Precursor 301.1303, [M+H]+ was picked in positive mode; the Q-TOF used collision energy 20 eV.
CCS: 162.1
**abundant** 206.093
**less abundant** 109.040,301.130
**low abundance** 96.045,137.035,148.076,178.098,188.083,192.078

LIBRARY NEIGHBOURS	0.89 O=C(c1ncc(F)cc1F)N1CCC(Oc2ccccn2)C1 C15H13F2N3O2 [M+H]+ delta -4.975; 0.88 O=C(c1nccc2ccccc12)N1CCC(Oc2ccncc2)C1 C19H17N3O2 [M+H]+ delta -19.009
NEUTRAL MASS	300.1222
CANDIDATE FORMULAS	C15H16N4O3 (+2.6 ppm), C12H23ClF2N2S (-2.8 ppm), C13H18F2N4S (+3.3 ppm), C9H17N8O2P (+6.0 ppm); 37 CHNOPSFCl formulas within 10 ppm
FORMULA	C15H16N4O3
SMILES	C1CN(C(=O)c2ccnc(OC)n2)CC1Oc1ccccn1
NAME	2-methoxy-4-[3-(pyridin-2-yloxy)pyrrolidine-1-carbonyl]pyrimidine
